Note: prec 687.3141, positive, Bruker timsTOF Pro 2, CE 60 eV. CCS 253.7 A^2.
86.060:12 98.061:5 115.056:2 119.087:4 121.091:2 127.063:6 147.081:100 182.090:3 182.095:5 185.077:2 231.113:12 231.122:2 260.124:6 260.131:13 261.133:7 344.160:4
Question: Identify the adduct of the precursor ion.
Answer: [2M+H]+
Question: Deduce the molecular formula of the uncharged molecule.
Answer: C18H21N3O4
Question: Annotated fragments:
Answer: 260.131 C15H18NO3+, 147.081 C10H11O+, 86.060 C4H8NO+
Question: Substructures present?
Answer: amide; benzene ring; morpholine
Question: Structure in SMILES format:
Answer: Cc1nnc(C2COCCN2C(=O)COc2ccc3c(c2)CCC3)o1
